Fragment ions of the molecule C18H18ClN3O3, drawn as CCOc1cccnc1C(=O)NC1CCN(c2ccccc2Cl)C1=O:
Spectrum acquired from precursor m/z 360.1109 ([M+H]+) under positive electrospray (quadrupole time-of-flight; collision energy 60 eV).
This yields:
mz,intensity,formula
77.0397,232,C6H5+
78.0348,456,C5H4N+
94.0659,193,C6H8N+
104.0502,577,C7H6N+
122.0607,999,C7H8NO+
130.0657,198,C9H8N+
138.0111,212,C7H5ClN+
140.0269,216,C7H7ClN+
CCS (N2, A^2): 183.9
